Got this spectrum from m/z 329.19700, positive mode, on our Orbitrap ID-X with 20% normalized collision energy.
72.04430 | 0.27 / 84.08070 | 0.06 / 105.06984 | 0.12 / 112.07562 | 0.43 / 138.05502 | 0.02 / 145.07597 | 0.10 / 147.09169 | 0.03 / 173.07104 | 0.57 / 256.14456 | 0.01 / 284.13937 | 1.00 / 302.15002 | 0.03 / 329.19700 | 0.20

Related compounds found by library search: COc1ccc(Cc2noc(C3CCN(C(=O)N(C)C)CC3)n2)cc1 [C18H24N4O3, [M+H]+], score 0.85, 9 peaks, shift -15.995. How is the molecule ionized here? [M+H]+. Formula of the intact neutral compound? C18H24N4O2. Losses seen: C2H7N (dimethylamine or ethylamine) to 284.13937. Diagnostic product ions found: 84.08070 = tetrahydropyridinium (piperidine type). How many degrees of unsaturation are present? 9. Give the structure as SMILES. Cc1ccccc1Cc1noc(C2CCN(C(=O)N(C)C)CC2)n1.
